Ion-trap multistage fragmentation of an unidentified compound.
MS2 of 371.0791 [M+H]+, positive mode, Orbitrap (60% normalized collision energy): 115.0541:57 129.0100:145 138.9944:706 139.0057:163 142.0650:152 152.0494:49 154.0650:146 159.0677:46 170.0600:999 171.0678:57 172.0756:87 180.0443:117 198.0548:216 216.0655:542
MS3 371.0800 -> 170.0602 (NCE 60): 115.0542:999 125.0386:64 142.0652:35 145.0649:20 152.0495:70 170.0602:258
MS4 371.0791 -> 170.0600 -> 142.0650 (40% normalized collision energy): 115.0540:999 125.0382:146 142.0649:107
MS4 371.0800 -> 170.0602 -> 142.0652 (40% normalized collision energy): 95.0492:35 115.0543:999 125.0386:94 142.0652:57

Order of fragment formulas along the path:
C19H16ClN2O4+ -(C8H8ClNO3)-> C11H8NO+ -(CO)-> C10H8N+
C19H16ClN2O4+ -(C8H8ClNO3)-> C11H8NO+ -(CO)-> C10H8N+
1. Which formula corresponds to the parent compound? C19H15ClN2O4
2. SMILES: O=C(NC(Cc1cc(=O)[nH]c2ccccc12)C(=O)O)c1ccc(Cl)cc1
3. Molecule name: rebamipide
